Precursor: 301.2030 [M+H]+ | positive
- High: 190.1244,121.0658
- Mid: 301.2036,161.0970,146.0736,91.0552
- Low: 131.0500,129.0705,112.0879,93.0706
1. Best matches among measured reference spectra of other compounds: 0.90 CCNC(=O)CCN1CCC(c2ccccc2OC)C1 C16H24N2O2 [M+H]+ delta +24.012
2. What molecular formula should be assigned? C17H24N4O
3. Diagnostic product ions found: 91.0552 = benzyl/tropylium
4. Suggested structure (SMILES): CCc1nnc(CN2CCCC2c2ccccc2OC)n1C
5. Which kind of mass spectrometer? Bruker timsTOF Pro 2
6. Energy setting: stepped 20/40/60 eV
7. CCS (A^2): 170.1
